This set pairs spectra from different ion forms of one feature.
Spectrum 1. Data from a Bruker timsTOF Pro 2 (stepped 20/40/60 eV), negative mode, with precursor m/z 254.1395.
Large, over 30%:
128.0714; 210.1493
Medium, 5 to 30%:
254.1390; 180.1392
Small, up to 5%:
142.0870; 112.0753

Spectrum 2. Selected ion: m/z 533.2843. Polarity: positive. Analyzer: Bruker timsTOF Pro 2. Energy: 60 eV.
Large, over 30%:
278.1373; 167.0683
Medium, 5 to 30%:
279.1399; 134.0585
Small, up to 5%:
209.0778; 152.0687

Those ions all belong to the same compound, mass 255.1468 from 254.1395 as [M-H]-, 255.1475 from 533.2843 as [2M+Na]+.
{"formula": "C13H21NO4", "fragments": "from the [2M+Na]+ precursor, 278.1373 C13H21NNaO4+, 134.0585 C6H9NNaO+", "smiles": "O=C(O)CC1CCCN1C(=O)CC1CCCCO1"}
